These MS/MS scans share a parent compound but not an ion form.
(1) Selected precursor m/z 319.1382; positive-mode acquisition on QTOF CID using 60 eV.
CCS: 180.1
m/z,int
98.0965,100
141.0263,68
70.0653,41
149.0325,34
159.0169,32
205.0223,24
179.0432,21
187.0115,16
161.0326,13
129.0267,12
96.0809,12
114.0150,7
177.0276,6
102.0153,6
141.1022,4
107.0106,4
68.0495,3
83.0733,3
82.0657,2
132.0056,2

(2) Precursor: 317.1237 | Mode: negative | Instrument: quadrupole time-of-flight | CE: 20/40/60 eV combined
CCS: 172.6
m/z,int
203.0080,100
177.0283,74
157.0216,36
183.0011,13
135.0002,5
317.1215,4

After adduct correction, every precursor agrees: 318.1309 from 319.1382 as [M+H]+; 318.1310 from 317.1237 as [M-H]-.
{"formula": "C13H17F3N4O2", "fragments": "from the [M-H]- precursor, 203.0080 C7H2F3N2O2-; 183.0011 C7HF2N2O2-; 177.0283 C6H4F3N2O-; 157.0216 C6H3F2N2O-", "smiles": "CN1CCCC(NC(=O)Nc2cc(C(F)(F)F)c[nH]c2=O)C1"}
